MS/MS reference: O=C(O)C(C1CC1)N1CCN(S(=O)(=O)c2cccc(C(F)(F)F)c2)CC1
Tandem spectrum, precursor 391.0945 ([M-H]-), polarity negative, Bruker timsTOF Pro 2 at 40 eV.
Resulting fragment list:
(98.0239,30) <C4H4NO2->
(125.0414,8)
(145.0264,100)
(162.0677,8)
(208.9827,24)
(208.9897,56) <C7H4F3O2S->
(217.0973,14)
(223.1454,70)
(223.9986,21)
(229.0985,10)
(243.0972,12)
(243.1045,10)
(302.1138,12)
(347.0969,8)
(347.1027,18)
Ion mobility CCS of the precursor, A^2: 190.0
